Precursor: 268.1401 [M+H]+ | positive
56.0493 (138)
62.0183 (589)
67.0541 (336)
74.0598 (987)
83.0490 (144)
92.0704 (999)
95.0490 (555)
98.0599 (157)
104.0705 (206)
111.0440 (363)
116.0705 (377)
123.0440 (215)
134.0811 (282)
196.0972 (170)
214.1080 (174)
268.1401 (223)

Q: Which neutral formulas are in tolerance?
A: C9H19F2N5S (-0.4 ppm), C11H25NO2S2 (+0.6 ppm), C11H17N5O3 (-1.2 ppm), C10H21NO7 (+3.8 ppm)
Q: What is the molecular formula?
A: C10H21NO7
Q: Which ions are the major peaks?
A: 116.0705 C5H10NO2+, 92.0704 C3H10NO2+, 74.0598 C3H8NO+
Q: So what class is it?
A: Alcohols and polyols
Q: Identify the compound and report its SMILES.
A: OCC(CO)NC1CC(O)(CO)C(O)C(O)C1O
Q: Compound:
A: voglibose
Q: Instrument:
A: Orbitrap ID-X
Q: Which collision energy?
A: NCE 45%
